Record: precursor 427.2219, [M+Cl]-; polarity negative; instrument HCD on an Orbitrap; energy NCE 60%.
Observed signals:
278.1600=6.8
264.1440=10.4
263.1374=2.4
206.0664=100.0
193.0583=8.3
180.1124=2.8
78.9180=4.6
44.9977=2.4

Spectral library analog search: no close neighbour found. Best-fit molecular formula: C19H32N6O3. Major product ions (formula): 278.1600 C13H20N5O2-, 264.1440 C12H18N5O2-, 206.0664 C8H8N5O2-. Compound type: Organoheterocyclic compounds > Imidazopyrimidines > Purines and purine derivatives. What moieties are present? amide, imidazole, pyrimidine. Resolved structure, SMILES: n1c(NCCC(C)C)n(CC(=O)NCCC(C)C)c2c(=O)n(C)c(=O)n(C)c12.
